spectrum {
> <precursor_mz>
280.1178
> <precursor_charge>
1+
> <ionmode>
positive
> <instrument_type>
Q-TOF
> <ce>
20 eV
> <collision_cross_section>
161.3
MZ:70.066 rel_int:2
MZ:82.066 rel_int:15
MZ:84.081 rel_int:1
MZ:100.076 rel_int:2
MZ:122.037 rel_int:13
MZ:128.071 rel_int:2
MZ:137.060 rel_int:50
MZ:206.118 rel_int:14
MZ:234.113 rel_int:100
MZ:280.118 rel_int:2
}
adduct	[M+H]+
formula	C14H17NO5
precursor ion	C14H18NO5+
rdbe	7
groups	carboxylic acid; amide; methoxy; benzene ring
smiles	COc1ccccc1OCC(=O)NC1(C(=O)O)CCC1
